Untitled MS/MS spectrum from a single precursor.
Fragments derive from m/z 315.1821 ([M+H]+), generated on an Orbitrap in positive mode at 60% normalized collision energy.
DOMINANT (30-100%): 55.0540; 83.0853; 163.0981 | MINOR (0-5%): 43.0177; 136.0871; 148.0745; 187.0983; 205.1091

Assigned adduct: [M+H]+. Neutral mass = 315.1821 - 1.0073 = 314.1748 Da.
Taking C17H22N4O2 from the 14 candidates at 5 ppm (+1.7 ppm error, RDBE 9).
Consistent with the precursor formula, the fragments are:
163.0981 C8H11N4+, loss of C9H12O2
83.0853 C6H11+, loss of C11H12N4O2
55.0540 C4H7+, loss of C13H16N4O2
Final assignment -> N-[4,6-DIMETHYL-3-(5-METHYL-1,2,4-OXADIAZOL-3-YL)PYRIDIN-2-YL]CYCLOHEXANECARBOXAMIDE, C17H22N4O2, Cc1cc(C)c(-c2noc(C)n2)c(NC(=O)C2CCCCC2)n1
